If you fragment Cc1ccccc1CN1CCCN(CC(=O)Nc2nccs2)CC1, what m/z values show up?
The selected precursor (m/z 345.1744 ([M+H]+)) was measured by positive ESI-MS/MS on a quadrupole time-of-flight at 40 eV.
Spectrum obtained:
strong (>30%): 105.0712 [C8H9+] 217.1711 [C14H21N2+]
medium (5-30%): 84.0822 [C5H10N+] 160.1138 345.1769 [C18H25N4OS+]
